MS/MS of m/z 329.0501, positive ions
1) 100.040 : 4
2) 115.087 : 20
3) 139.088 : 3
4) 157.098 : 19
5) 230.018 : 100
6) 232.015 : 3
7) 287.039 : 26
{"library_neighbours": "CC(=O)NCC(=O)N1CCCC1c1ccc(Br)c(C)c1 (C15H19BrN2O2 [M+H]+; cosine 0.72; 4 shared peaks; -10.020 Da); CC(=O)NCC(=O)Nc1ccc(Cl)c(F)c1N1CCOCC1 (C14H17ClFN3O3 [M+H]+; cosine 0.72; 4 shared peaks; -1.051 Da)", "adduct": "[M+H]+", "formula": "C13H17BrN2O3", "fragments": "287.039 C11H16BrN2O2+; 230.018 C9H13BrNO+; 115.087 C5H11N2O+", "groups": "amide; benzene ring; aryl bromide", "smiles": "CC(=O)NCC(=O)NCC(C)Oc1ccccc1Br", "instrument": "Bruker timsTOF Pro 2", "collision_energy": "20 eV", "ccs": "164.7"}
